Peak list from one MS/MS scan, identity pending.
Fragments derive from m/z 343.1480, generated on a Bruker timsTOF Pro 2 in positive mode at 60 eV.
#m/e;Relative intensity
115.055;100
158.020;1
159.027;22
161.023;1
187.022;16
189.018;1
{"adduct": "[M+H]+", "formula": "C19H22N2O2S", "smiles": "CCNC(=O)C1CCN(C(=O)c2sccc2-c2ccccc2)CC1"}
